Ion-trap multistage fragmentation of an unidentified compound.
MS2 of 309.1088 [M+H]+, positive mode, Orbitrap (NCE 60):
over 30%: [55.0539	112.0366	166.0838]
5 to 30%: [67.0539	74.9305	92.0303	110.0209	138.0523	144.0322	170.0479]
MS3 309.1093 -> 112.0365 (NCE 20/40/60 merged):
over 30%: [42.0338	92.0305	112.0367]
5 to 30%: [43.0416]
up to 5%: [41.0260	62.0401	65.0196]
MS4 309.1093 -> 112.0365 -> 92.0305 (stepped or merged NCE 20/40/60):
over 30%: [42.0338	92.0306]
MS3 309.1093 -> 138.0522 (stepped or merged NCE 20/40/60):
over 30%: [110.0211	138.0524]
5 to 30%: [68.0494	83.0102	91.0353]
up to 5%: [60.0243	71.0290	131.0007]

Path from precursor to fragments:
C12H17ClF3N4+ -(C9H12ClN3)-> C3H5F3N+ -(FH)-> C3H4F2N+
C12H17ClF3N4+ -(C7H10ClN3)-> C5H7F3N+
{"formula": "C12H16ClF3N4", "smiles": "Clc1cnc(N(C)C2CCN(CC(F)(F)F)CC2)nc1"}
